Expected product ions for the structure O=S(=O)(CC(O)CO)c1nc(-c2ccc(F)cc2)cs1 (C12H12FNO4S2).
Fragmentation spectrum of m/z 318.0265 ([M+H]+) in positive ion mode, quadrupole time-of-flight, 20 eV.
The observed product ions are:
strong (>30%): 225.9796 318.0268 300.0161
medium (5-30%): 243.9903 180.0286 282.0060
weak (<5%): 179.0206 258.0064 218.0435
